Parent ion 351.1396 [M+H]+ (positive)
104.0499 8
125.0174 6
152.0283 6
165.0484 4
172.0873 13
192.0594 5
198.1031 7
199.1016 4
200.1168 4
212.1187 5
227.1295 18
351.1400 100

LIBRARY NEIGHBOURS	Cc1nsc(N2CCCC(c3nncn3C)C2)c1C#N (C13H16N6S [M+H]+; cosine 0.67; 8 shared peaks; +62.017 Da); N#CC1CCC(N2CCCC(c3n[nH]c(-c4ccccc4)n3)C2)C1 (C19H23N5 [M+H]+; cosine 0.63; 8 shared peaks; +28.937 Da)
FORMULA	C18H18N6S
FRAGMENTS	227.1295 C13H15N4+; 212.1187 C13H14N3+; 198.1031 C12H12N3+; 192.0594 C9H10N3S+; 172.0873 C10H10N3+; 165.0484 C8H9N2S+; 152.0283 C6H6N3S+; 125.0174 C5H5N2S+
SMILES	s1nc(C)c(C#N)c1N1CCCC(c2n[nH]c(-c3ccccc3)n2)C1
INSTRUMENT	Bruker timsTOF Pro 2
COLLISION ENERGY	stepped 20/40/60 eV
CCS	183.2
